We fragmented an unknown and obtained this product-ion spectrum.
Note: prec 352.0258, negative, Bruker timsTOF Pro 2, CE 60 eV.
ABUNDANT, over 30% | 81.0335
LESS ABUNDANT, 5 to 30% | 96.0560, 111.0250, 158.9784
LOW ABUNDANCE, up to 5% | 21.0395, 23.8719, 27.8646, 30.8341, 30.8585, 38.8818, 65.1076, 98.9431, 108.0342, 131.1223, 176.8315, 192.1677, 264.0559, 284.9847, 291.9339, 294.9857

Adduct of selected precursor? [M-H]-. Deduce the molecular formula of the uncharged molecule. C15H13Cl2N3O3. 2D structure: O=C(O)Cn1ccc(NC(=O)C2CC2c2ccc(Cl)cc2Cl)n1.
